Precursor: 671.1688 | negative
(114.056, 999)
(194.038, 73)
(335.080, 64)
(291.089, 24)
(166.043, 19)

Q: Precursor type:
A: [2M-H]-
Q: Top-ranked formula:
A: C16H17ClN2O4
Q: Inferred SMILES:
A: O=C(O)C1CCN(C(=O)C2CCN(c3ccc(Cl)cc3)C2=O)C1
Q: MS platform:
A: Bruker timsTOF Pro 2
Q: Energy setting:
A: 60 eV
Q: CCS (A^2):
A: 245.4
